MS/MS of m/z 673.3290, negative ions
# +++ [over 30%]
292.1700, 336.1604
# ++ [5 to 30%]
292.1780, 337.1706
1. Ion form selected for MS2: [2M-H]-
2. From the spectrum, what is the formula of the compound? C21H23NO3
3. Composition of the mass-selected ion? C42H45N2O6-
4. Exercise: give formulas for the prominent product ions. 336.1604 C21H22NO3-, 292.1700 C20H22NO-
5. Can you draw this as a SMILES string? Cc1cccc(CC2CN(C(=O)CC(C(=O)O)c3ccccc3)C2)c1
6. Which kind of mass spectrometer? Bruker timsTOF Pro 2
7. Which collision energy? 20 eV
8. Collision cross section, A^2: 259.8
